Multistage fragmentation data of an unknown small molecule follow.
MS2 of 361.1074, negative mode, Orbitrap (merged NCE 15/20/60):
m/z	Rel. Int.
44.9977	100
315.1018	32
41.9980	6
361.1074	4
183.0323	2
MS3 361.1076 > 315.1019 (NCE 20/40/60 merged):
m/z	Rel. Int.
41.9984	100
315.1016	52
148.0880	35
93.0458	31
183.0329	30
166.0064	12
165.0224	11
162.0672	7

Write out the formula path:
C17H18ClN4O3- -(CH2O2)-> C16H16ClN4O-
Q: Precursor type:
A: [M+HCOO]-
Q: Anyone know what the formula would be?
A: C16H17ClN4O
Q: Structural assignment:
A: O=C(NCc1ccc(Cl)cc1)NC1CN(c2ccccn2)C1
